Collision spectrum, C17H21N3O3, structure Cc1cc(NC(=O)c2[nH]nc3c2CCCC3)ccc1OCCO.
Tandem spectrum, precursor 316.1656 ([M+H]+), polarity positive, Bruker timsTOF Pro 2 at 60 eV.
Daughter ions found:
77.0392	78	C6H5+
80.0501	30
91.0547	29	C7H7+
94.0657	66	C6H8N+
104.0501	23	C7H6N+
121.0401	87	C6H5N2O+
121.0764	20	C7H9N2+
149.0713	999	C8H9N2O+
CCS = 182.6
